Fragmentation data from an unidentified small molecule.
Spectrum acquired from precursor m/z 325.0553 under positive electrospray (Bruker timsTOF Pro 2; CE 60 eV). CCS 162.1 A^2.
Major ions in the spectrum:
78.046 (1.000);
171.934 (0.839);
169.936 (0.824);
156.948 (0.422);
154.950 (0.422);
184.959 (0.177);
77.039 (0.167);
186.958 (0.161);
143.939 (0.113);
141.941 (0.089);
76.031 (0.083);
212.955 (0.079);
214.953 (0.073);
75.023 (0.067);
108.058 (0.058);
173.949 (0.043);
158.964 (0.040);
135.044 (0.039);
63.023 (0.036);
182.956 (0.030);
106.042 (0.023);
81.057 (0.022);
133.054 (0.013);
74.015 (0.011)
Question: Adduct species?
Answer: [M+H]+
Question: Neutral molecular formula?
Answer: C14H17BrN2O2
Question: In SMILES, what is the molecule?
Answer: COc1ccc(Br)c(C(=O)NCC(C)(C)CC#N)c1
